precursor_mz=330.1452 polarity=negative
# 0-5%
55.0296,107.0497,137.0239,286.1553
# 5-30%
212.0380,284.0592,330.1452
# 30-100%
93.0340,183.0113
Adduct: [M-H]-
Formula: C17H21N3O4
Instrument: Orbitrap ID-X
Collision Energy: NCE 30%
